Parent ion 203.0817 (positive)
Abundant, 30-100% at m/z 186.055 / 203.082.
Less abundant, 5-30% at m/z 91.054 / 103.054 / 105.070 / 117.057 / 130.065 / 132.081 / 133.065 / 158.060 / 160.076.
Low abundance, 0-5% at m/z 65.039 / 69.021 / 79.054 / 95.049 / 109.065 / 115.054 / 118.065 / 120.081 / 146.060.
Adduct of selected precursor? [M+H]+. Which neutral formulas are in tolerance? C11H10N2O2 (+1.0 ppm), C6H13F3N2S (-3.6 ppm), C8H14ClF3 (+4.0 ppm); 4 CHNOPSFCl formulas within 5 ppm. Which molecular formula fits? C11H10N2O2. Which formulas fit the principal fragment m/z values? 186.055 C11H8NO2+, 109.065 C7H9O+, 91.054 C7H7+. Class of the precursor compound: Organooxygen compounds / Ethers. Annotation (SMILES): Cc1cccc(Oc2cnc(=O)[nH]c2)c1. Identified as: Tolimidone. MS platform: Orbitrap ID-X. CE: merged NCE 20/45/60.
